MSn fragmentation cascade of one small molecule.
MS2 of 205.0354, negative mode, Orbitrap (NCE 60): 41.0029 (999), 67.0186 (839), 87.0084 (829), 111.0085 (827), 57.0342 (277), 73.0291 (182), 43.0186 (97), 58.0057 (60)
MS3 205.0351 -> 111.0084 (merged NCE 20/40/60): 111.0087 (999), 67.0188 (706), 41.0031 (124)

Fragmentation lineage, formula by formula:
C7H9O7- -(C2H6O4)-> C5H3O3-
ADDUCT	[M-H]-
FORMULA	C7H10O7
CLASS	Carboxylic acids and derivatives / Tricarboxylic acids and derivatives
NP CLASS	Fatty acids > Fatty Acids and Conjugates > Hydroxy fatty acids
SMILES	OC(=O)CC(O)(CC(=O)O)C(=O)OC
NAME	3-Hydroxy-3-(methoxycarbonyl)pentanedioic acid
REPORTED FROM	Citrus trifoliata
